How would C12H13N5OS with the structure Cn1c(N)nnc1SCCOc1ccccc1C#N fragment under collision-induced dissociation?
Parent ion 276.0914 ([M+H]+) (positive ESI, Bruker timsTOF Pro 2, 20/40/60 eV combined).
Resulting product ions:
276.0920 100 C12H14N5OS+
130.0318 51
131.0390 32 C3H7N4S+
146.0609 17 C9H8NO+
91.0549 12 C7H7+
120.0453 11 C7H6NO+
102.0346 9 C7H4N+
97.0515 6 C3H5N4+
132.0330 4
77.0389 4 C6H5+
129.0238 3 C3H5N4S+
119.0503 3 C8H7O+
92.0498 2 C6H6N+
118.0657 2 C8H8N+
